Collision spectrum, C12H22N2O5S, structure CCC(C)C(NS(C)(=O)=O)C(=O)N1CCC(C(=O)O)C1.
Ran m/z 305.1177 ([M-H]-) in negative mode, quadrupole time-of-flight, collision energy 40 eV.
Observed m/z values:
strong (over 30%): 78.9865 [CH3O2S-], 129.1032 [C6H13N2O-], 183.1509 [C10H19N2O-]
medium (5 to 30%): 63.9629 [O2S-], 93.9970 [CH4NO2S-], 125.0713 [C6H9N2O-], 162.0591 [C6H12NO2S-], 207.0805 [C7H15N2O3S-], 261.1295 [C11H21N2O3S-]
weak (up to 5%): 114.0558 [C5H8NO2-], 204.0569 [C7H12N2O3S-]
Collision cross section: 168.8
